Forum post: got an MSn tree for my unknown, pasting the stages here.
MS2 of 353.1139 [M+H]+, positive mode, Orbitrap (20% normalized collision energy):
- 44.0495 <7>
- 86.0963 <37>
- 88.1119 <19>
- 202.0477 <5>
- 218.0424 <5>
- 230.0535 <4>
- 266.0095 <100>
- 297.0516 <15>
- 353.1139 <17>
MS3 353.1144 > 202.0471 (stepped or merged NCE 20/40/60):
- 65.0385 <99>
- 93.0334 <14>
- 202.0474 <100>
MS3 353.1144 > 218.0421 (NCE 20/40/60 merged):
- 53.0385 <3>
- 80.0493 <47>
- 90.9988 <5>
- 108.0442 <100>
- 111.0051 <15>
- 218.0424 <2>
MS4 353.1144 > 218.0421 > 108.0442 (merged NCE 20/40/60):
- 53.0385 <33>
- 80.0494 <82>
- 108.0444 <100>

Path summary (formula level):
C14H20F3N2O3S+ -(C5H13NO2S)-> C9H7F3NO+
Formula	C14H19F3N2O3S
Smiles	O=C(CC(F)(F)F)Nc1ccc(S(=O)(=O)N(C)CCCC)cc1
